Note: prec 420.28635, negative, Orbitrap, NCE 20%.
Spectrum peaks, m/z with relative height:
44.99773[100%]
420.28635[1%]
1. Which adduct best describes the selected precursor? [M+HCOO]-
2. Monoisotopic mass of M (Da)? 375.2886
3. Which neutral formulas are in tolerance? C22H37N3O2 (-1.1 ppm), C15H37N9S (-3.0 ppm), C19H38FN3O3 (-4.2 ppm); 5 CHNOPSFCl formulas within 5 ppm
4. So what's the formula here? C22H37N3O2
5. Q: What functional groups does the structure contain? tertiary amine, urea, piperidine
6. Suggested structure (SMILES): O=C(NC1CCN(C2CCCCC2)CC1)NC1C2CCOC2C12CCCC2
